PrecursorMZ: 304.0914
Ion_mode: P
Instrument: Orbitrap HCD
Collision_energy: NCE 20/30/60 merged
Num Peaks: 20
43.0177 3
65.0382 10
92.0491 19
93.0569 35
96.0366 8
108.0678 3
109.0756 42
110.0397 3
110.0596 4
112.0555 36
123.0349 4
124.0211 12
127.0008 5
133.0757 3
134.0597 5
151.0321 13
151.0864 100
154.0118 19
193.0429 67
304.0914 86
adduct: [M+H]+
precursor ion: C15H15FN3OS+
formula: C15H14FN3OS
rdbe: 10
smiles: CC(=O)Nc1ccc(NC(=S)Nc2ccc(F)cc2)cc1
